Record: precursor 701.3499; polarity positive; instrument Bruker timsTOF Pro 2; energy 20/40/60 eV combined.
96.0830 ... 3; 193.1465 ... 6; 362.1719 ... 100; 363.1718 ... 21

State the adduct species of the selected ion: [2M+Na]+
exact_mass_neutral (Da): 339.1808
Anyone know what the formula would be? C17H21N7O
Interpreted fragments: 193.1465 C10H17N4+
Structure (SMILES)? Cc1nc(C)n(CC2CCCN2Cc2nc(-c3ccccn3)no2)n1
